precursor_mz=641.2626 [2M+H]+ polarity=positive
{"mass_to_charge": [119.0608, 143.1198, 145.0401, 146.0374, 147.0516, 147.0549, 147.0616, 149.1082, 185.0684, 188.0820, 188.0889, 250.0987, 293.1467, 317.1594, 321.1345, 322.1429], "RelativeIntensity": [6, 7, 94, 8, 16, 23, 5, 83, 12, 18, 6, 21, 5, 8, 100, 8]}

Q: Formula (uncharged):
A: C18H16N4O2
Q: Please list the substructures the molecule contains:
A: amide; lactam; benzene ring; pyridine; piperazine
Q: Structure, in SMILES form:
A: O=C1NCCN(C(=O)c2c[nH]c3ncccc23)C1c1ccccc1
Q: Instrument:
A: Bruker timsTOF Pro 2
Q: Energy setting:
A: 60 eV
Q: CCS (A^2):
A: 247.0
